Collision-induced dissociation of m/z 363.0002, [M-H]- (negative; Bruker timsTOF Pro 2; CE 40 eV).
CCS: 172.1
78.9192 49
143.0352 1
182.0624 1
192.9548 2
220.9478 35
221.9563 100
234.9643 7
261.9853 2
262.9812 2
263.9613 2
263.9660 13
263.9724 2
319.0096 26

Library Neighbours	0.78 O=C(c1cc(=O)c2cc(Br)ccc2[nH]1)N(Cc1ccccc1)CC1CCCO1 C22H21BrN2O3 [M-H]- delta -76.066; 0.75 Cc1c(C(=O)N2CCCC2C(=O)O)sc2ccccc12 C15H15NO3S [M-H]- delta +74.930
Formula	C15H13BrN2O4
Smiles	O=C(O)CN(C(=O)c1cc(=O)c2cc(Br)ccc2[nH]1)C1CC1
